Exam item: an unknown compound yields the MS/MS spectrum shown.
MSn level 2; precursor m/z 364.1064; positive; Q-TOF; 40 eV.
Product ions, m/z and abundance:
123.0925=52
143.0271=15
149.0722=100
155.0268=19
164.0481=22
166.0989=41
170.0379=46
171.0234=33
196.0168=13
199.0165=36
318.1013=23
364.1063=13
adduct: [M+H]+
neutral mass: 363.0986
precursor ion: C17H19ClN3O4+
neutral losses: CH2O2 (formic acid (or H2O + CO)) to 318.1013
formula: C17H18ClN3O4
smiles: COc1ccc(C(NC(=O)c2cnn3c2CCCC3)C(=O)O)cc1Cl
name: 2-(3-chloro-4-methoxyphenyl)-2-({4H,5H,6H,7H-pyrazolo[1,5-a]pyridin-3-yl}formamido)acetic acid
